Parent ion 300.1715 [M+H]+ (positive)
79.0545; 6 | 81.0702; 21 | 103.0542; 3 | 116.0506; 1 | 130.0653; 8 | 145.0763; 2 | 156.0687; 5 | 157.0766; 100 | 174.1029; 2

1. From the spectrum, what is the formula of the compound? C17H21N3O2
2. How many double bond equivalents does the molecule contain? 9
3. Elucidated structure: C(=O)(NCc1nccn1-c1ccccc1)C1CCC(O)CC1
4. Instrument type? Bruker timsTOF Pro 2
5. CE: 40 eV
6. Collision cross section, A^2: 177.1
